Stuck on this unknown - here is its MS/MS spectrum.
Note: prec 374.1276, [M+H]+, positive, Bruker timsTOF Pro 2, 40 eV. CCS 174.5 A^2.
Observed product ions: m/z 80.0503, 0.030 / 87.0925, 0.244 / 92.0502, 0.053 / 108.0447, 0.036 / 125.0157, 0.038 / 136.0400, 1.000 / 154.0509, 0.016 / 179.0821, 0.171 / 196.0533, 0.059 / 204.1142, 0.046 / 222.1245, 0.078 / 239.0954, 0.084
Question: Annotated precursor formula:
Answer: C19H21ClN3O3+
Question: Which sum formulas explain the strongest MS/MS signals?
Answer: 239.0954 C12H16ClN2O+, 222.1245 C11H16N3O2+, 179.0821 C9H11N2O2+, 136.0400 C7H6NO2+, 87.0925 C4H11N2+
Question: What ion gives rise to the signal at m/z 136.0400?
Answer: C7H6NO2+
Question: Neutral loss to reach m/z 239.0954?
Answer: C7H5NO2
Question: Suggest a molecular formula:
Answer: C19H20ClN3O3
Question: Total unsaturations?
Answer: 11
Question: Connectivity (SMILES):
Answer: Cc1cc(=O)c(C(=O)N2CCN(C(=O)Cc3cccc(Cl)c3)CC2)c[nH]1
